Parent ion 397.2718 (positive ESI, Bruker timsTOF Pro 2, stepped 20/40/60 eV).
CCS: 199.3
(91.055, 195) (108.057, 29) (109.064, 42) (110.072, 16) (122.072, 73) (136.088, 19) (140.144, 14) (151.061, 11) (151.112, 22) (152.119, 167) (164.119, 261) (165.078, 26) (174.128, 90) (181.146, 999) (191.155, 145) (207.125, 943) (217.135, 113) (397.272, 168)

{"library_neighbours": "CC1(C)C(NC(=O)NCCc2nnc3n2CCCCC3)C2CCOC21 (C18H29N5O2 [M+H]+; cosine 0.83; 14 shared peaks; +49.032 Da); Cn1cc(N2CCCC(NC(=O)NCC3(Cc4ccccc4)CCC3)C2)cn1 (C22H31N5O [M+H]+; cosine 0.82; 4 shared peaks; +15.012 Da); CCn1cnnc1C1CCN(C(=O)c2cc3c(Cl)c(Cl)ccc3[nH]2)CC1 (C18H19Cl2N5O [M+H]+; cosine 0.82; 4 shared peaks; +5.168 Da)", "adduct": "[M+H]+", "candidate_formulas": "C19H33FN6O2 (-1.0 ppm), C22H32N6O (+1.9 ppm), C16H34F2N6O3 (-3.8 ppm), C18H38ClFN4O2 (-5.6 ppm), C14H33FN8O4 (+9.2 ppm); 37 CHNOPSFCl formulas within 10 ppm", "formula": "C22H32N6O", "diagnostic_ions": "91.055 = benzyl/tropylium", "smiles": "c1ccccc1CN1CCC(NC(=O)NCCc2nnc3n2CCCCC3)CC1", "name": "1-(1-benzylpiperidin-4-yl)-3-(2-{5H,6H,7H,8H,9H-[1,2,4]triazolo[4,3-a]azepin-3-yl}ethyl)urea"}
